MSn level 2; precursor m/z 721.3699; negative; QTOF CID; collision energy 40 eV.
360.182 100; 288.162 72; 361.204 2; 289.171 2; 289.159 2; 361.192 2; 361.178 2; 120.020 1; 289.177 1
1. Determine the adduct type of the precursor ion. [2M-H]-
2. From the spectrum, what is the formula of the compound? C20H27NO5
3. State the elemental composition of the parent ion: C40H53N2O10-
4. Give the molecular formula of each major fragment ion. 360.182 C20H26NO5-; 288.162 C17H22NO3-
5. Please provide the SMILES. C(=O)(c1ccc(OC2CCCC2)cc1)N(CCC(=O)O)C1CCOCC1
